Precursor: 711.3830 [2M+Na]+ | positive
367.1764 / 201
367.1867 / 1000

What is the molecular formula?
C17H24N6O2
Instrument:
Bruker timsTOF Pro 2
CE:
40 eV
Collision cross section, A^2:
264.6
